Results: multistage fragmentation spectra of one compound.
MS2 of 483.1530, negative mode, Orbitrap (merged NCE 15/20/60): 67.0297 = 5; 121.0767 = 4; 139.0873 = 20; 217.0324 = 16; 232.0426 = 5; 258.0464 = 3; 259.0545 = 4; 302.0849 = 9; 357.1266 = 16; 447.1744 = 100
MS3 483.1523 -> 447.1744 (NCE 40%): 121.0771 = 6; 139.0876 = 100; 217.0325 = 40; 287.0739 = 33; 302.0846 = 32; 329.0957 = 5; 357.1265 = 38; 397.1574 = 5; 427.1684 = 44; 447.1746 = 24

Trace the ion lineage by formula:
C21H23ClF3N6O2- -(ClH)-> C21H22F3N6O2-
Question: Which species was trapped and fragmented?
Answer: [M+Cl]-
Question: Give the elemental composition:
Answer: C21H23F3N6O2
Question: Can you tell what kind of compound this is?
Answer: Organoheterocyclic compounds > Imidazopyrimidines > Purines and purine derivatives
Question: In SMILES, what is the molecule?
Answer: OC1CCC(Nc2ncc3nc(Nc4c(F)cc(F)cc4F)n(C4CCOC4)c3n2)CC1
Question: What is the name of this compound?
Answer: Tanzisertib
